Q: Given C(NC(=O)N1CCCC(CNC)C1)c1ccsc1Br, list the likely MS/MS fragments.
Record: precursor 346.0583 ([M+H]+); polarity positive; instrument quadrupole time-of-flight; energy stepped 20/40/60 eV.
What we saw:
weak [0-5%]: 96.004 [C5H4S+],303.052 | medium [5-30%]: 98.097 [C6H12N+],124.076 [C7H10NO+],129.139 [C7H17N2+],315.017 [C12H16BrN2OS+] | strong [30-100%]: 96.081 [C6H10N+],155.118 [C8H15N2O+],174.921 [C5H4BrS+],346.059 [C13H21BrN3OS+]
CCS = 165.7
